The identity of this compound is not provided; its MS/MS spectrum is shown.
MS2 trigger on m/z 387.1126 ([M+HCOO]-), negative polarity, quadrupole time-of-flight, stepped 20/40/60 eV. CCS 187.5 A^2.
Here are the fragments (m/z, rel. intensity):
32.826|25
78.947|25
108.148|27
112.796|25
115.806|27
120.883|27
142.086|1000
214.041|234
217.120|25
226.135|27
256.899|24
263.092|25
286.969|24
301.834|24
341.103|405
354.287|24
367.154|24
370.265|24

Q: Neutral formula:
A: C16H20ClFN2O3
Q: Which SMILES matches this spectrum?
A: COC1CCCCN(CC(=O)NCc2ccc(Cl)cc2F)C1=O
Q: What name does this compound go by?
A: N-[(4-chloro-2-fluorophenyl)methyl]-2-(3-methoxy-2-oxoazepan-1-yl)acetamide
